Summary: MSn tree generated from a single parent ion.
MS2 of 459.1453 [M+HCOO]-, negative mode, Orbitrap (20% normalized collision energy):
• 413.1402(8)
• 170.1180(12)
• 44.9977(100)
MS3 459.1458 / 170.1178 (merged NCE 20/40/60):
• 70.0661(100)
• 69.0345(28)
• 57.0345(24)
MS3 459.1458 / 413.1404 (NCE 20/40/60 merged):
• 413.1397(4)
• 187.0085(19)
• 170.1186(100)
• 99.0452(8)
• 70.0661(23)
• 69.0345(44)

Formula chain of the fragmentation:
C21H29Cl2N2O5-, minus C12H13Cl2NO3 gives C9H16NO2-
C21H29Cl2N2O5-, minus CH2O2 gives C20H27Cl2N2O3-
Formula: C20H28Cl2N2O3
Smiles: CC(C)(CNC(=O)N1CCOC2(CCOCC2)CC1)c1ccc(Cl)c(Cl)c1
